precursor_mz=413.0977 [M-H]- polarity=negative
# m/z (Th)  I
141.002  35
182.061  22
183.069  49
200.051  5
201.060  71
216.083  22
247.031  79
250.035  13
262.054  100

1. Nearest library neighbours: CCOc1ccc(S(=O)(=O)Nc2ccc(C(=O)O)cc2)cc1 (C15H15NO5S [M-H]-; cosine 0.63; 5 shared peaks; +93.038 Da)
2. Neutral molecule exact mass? 414.1050
3. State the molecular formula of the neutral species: C21H19FN2O4S
4. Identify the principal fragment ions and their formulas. 262.054 C13H12NO3S-, 141.002 C6H5O2S-
5. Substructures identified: amide, methoxy, aniline nitrogen, sulfonamide, benzene ring, aryl fluoride
6. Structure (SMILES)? COc1ccccc1N(CC(=O)Nc1cccc(F)c1)S(=O)(=O)c1ccccc1
7. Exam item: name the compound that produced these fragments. N-(3-fluorophenyl)-2-[N-(2-methoxyphenyl)benzenesulfonamido]acetamide
8. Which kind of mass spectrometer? Bruker timsTOF Pro 2
9. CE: 40 eV
10. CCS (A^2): 191.4
